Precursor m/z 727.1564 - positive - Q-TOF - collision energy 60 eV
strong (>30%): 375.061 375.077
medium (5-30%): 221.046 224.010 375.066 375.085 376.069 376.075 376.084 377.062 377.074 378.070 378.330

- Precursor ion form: [2M+Na]+
- What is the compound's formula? C16H17ClN2O5
- Functional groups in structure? ester, amide, methoxy, benzene ring, piperidine, aryl chloride
- Annotation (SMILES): COC(=O)C1CCN(C(=O)Cn2c(=O)oc3cc(Cl)ccc32)CC1
- Identified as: methyl 1-[2-(6-chloro-2-oxo-2,3-dihydro-1,3-benzoxazol-3-yl)acetyl]piperidine-4-carboxylate
